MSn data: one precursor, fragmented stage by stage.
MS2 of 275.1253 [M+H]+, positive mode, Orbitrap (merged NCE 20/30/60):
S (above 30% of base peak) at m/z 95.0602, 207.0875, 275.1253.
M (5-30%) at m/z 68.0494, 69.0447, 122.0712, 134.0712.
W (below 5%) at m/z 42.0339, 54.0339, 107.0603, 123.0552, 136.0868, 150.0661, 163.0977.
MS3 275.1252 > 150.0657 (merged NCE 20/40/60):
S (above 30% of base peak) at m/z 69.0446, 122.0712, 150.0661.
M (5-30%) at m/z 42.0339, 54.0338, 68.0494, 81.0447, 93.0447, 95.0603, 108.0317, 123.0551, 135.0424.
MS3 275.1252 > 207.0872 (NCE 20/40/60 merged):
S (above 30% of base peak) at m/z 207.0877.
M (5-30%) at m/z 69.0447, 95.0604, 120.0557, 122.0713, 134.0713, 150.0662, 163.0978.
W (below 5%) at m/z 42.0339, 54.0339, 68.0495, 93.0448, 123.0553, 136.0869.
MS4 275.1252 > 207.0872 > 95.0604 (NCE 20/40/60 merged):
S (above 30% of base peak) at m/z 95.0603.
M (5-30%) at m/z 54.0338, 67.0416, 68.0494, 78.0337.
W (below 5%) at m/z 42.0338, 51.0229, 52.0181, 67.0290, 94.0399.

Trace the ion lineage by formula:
C12H15N6O2+ -(C3H4N2)-> C9H11N4O2+ -(C4H4N2O2)-> C5H7N2+
Q: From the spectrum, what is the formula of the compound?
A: C12H14N6O2
Q: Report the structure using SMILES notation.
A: Cn1c(=O)c2c(ncn2CCn2cccn2)n(C)c1=O
